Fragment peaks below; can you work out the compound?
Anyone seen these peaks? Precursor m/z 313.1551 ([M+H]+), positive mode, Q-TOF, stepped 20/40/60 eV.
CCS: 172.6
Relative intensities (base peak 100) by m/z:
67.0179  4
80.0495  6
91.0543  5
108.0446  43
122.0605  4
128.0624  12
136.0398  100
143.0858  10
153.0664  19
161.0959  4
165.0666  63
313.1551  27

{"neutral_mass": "312.1474", "precursor_ion": "C18H21N2O3+", "fragments": "165.0666 C8H9N2O2+, 153.0664 C7H9N2O2+, 136.0398 C7H6NO2+, 128.0624 C10H8+, 108.0446 C6H6NO+", "diagnostic_ions": "91.0543 = benzyl/tropylium", "formula": "C18H20N2O3", "rdbe": "10", "groups": "amide, phenol, benzene ring, pyridine", "smiles": "Cc1cc(C(=O)NCC2CCOC2c2ccccc2)cc(O)n1"}
